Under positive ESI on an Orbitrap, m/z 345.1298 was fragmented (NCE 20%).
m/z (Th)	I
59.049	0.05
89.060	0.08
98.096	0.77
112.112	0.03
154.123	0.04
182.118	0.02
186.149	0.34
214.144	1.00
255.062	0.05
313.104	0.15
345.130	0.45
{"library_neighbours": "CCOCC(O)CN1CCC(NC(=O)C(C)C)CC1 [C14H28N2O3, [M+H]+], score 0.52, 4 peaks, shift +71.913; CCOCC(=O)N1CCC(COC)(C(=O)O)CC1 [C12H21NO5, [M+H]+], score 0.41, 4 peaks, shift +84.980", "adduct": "[M+H]+", "neutral_mass": "344.1228", "candidate_formulas": "C11H20F3N4O3P (0.0 ppm), C13H26FO5PS (+0.8 ppm), C15H24N2O3S2 (-0.9 ppm), C10H19F3N6O2S (-5.0 ppm); 38 CHNOPSFCl formulas within 5 ppm", "formula": "C15H24N2O3S2", "precursor_ion": "C15H25N2O3S2+", "fragments": "214.144 C11H20NO3+; 186.149 C10H20NO2+; 98.096 C6H12N+", "smiles": "COCC(OC)C(=O)N1CCC(CSc2nc(C)cs2)CC1"}
